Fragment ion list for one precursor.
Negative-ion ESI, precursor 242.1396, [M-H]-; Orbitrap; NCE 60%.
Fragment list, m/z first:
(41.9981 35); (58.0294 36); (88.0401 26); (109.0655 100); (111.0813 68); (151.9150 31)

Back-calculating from [M-H]-, 242.1396 + 1.0073 yields a neutral mass of 243.1469 Da.
2 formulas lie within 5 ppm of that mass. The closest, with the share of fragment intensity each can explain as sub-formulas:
C12H21NO4 -0.7 ppm, 89%
C13H22FNS +4.8 ppm, 0%
Note: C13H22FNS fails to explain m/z 109.0655, but C12H21NO4 accounts for it as C7H9O-.
C12H21NO4 explains the most fragment signal, so it is taken as the formula (-0.7 ppm, 3 rings plus double bonds).
So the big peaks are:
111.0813 C7H11O-, loss of C5H9NO3
109.0655 C7H9O-, loss of C5H11NO3
58.0294 C2H4NO-, loss of C10H16O3
41.9981 CNO-, loss of C11H20O3; cyanate
Fragment-to-structure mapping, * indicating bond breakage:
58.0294 *NC(C)=O
Match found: C12H21NO4 / CC(=O)NC(C)C(=O)CCCCC(C)C(=O)O
Q: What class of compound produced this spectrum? Lipids and lipid-like molecules > Fatty Acyls > Fatty acids and conjugates
